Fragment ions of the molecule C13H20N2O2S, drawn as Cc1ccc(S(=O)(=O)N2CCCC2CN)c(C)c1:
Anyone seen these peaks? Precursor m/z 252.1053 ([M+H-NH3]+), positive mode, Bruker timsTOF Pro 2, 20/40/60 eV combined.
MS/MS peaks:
less abundant [5 to 30%]:
103.0549 [C8H7+] 77.0395 [C6H5+]
abundant [over 30%]:
105.0705 [C8H9+] 169.0330 [C8H9O2S+]
CCS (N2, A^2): 150.2
